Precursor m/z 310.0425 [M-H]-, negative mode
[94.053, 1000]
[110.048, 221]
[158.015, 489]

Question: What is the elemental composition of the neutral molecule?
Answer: C13H14ClN3O2S
Question: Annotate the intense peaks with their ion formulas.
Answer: 94.053 C5H6N2-
Question: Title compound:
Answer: 5-chloro-1-[(3,5-dimethyl-1H-pyrazol-4-yl)sulfonyl]-2,3-dihydro-1H-indole
Question: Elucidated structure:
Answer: Cc1n[nH]c(C)c1S(=O)(=O)N1CCc2cc(Cl)ccc21
Question: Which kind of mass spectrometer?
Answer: Bruker timsTOF Pro 2
Question: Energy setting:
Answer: 40 eV
Question: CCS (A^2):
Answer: 165.3
